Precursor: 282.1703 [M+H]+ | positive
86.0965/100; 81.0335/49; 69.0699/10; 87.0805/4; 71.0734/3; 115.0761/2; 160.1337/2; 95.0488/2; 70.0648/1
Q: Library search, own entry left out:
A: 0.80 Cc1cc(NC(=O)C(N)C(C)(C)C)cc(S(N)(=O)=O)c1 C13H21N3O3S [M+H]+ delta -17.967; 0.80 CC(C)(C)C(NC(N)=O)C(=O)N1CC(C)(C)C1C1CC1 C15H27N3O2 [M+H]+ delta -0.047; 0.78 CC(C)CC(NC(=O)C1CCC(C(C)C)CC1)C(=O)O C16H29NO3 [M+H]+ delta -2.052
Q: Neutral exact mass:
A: 281.1627
Q: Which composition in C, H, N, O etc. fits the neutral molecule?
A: C15H23NO4
Q: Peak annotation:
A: 87.0805 C5H11O+; 86.0965 C5H12N+; 81.0335 C5H5O+; 69.0699 C5H9+
Q: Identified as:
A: ethyl 2-[3-(furan-2-yl)propanamido]-2,3-dimethylbutanoate
Q: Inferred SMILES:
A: CCOC(=O)C(C)(NC(=O)CCc1ccco1)C(C)C
Q: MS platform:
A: Bruker timsTOF Pro 2
Q: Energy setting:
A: 40 eV
Q: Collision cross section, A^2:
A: 160.2
